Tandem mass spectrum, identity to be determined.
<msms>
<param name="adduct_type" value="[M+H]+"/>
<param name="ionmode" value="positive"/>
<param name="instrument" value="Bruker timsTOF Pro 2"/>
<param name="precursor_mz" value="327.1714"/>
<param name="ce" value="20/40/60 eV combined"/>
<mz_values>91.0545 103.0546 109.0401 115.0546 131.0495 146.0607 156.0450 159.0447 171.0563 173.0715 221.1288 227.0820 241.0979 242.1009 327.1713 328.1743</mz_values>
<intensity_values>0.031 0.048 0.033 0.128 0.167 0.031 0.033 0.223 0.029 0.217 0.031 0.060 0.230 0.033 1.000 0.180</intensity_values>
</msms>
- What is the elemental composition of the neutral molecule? C19H22N2O3
- Translate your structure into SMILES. CC(C)(C)C1OCCC1c1nnc(C2=Cc3ccccc3OC2)o1
- Substance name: 2-[(2S,3S)-2-tert-butyloxolan-3-yl]-5-(2H-chromen-3-yl)-1,3,4-oxadiazole
